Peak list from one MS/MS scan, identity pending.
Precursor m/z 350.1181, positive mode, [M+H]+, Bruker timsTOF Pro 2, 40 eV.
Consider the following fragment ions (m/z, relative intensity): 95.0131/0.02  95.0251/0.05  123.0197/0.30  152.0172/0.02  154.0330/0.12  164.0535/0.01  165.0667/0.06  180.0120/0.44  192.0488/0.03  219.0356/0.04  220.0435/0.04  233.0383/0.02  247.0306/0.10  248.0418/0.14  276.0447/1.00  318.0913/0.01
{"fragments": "276.0447 C12H10N3O3S+; 180.0120 C8H6NO2S+; 123.0197 C5H3N2O2+", "formula": "C16H19N3O4S", "rdbe": "9", "groups": "ester, amide, methoxy, thiophene", "name": "methyl 4,5-dimethyl-2-(6-oxo-1-propyl-1,6-dihydropyridazine-3-amido)thiophene-3-carboxylate", "smiles": "CCCn1nc(C(=O)Nc2sc(C)c(C)c2C(=O)OC)ccc1=O"}
